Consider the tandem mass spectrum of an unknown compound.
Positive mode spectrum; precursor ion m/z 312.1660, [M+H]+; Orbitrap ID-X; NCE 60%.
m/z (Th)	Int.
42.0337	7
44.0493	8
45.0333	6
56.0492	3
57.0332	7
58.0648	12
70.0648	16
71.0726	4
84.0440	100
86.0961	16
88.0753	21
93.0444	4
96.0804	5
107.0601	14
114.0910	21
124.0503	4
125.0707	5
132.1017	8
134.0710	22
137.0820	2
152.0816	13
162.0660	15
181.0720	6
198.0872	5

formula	C13H21N5O4
class	Organoheterocyclic compounds > Imidazopyrimidines > Purines and purine derivatives
name	Xanthinol
smiles	n1(CC(O)CN(C)CCO)cnc2c1c(=O)n(C)c(=O)n2C
